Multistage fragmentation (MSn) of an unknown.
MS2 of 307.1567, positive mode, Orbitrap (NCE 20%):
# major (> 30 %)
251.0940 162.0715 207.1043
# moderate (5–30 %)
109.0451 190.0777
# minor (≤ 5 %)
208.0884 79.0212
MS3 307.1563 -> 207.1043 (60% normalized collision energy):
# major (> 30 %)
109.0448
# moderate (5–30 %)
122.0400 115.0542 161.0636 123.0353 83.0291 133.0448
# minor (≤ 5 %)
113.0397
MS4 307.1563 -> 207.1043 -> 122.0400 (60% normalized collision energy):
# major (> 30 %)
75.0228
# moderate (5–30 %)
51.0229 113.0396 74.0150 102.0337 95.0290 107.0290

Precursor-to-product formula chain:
C15H20FN4O2+ -(C5H8O2)-> C10H12FN4+
Q: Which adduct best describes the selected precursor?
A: [M+H]+
Q: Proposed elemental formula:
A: C15H19FN4O2
Q: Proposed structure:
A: CC(C)(C)OC(=O)NCc1cn(Cc2ccccc2F)nn1
